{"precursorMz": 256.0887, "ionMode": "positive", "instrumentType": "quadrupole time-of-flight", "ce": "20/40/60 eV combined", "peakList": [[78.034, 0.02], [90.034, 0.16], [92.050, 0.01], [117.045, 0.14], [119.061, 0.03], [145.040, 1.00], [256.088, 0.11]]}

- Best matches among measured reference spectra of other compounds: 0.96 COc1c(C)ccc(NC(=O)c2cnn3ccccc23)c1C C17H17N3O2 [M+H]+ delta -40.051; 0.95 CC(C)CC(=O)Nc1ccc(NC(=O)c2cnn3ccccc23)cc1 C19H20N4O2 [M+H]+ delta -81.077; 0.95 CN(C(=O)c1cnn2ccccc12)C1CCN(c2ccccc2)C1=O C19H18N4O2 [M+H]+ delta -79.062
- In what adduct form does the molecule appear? [M+H]+
- Give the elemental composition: C14H10FN3O
- Which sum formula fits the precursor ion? C14H11FN3O+
- Predicted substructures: amide, benzene ring, pyridine, pyrazole, aryl fluoride
- Which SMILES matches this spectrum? O=C(Nc1ccccc1F)c1cnn2ccccc12
